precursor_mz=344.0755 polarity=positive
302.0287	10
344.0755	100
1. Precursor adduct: [M+H]+
2. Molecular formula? C17H18BrN3
3. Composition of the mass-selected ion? C17H19BrN3+
4. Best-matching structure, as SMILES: CC(C)n1c(NCc2ccc(Br)cc2)nc2ccccc21
5. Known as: N-[(4-BROMOPHENYL)METHYL]-1-(PROPAN-2-YL)-1H-1,3-BENZODIAZOL-2-AMINE
6. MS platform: Orbitrap ID-X
7. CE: NCE 20%
